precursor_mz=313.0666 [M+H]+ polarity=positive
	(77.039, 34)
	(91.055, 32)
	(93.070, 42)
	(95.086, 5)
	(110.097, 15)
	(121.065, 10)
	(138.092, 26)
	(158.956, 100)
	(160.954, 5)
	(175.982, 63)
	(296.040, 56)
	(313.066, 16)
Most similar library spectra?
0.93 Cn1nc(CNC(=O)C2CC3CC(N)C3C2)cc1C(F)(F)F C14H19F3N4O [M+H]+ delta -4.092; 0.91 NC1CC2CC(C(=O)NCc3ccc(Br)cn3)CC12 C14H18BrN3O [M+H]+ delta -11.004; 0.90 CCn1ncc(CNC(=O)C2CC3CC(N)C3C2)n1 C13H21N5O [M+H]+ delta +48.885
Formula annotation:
C12H17BrN4O
Interpreted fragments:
296.040 C12H15BrN3O+; 175.982 C4H7BrN3+; 158.956 C4H4BrN2+
Candidate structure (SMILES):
NC1CC2CC(C(=O)NCc3[nH]ncc3Br)CC12
Instrument:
Bruker timsTOF Pro 2
Energy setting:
20/40/60 eV combined
CCS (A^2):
167.7
